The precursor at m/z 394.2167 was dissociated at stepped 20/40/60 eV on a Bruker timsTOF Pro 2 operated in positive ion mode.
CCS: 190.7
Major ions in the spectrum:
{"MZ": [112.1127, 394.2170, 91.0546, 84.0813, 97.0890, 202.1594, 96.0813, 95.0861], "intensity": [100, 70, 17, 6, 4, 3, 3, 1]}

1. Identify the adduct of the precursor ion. [M+H]+
2. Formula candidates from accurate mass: C20H31N3O3S (+2.1 ppm), C19H33ClFNO4 (+3.1 ppm), C18H33FNO5P (+3.5 ppm), C10H26F3N9O4 (+8.7 ppm); 57 CHNOPSFCl formulas within 10 ppm
3. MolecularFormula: C20H31N3O3S
4. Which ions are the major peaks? 112.1127 C7H14N+; 97.0890 C6H11N+; 91.0546 C7H7+; 84.0813 C5H10N+
5. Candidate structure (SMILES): CC1(C)CCCNC1C(=O)NC1CCN(S(=O)(=O)Cc2ccccc2)CC1
